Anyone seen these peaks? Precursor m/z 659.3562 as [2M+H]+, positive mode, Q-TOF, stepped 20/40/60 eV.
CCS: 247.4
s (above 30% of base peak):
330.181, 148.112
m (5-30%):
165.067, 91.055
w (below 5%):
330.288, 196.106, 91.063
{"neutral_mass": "329.1739", "formula": "C18H23N3O3", "fragments": "330.181 C18H24N3O3+; 165.067 C8H9N2O2+; 148.112 C10H14N+", "diagnostic_ions": "91.055 = benzyl/tropylium", "smiles": "Cc1c(C(=O)N(C)C(CO)Cc2ccccc2)nn2c1OCCC2", "name": "N-(1-hydroxy-3-phenylpropan-2-yl)-N,3-dimethyl-5H,6H,7H-pyrazolo[3,2-b][1,3]oxazine-2-carboxamide"}
